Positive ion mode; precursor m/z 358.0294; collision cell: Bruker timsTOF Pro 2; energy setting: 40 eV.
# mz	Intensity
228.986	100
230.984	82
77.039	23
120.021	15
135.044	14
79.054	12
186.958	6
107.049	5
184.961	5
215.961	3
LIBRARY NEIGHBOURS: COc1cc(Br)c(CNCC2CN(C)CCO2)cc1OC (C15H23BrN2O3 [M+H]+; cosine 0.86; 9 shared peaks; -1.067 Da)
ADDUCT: [M+H]+
NEUTRAL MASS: 357.0212
FORMULA: C14H16BrNO5
FRAGMENTS: 228.986 C9H10BrO2+, 184.961 C7H6BrO+, 135.044 C8H7O2+, 107.049 C7H7O+, 77.039 C6H5+
RDBE: 7
SMILES: COc1cc(CNC(=O)C2CC2C(=O)O)cc(Br)c1OC
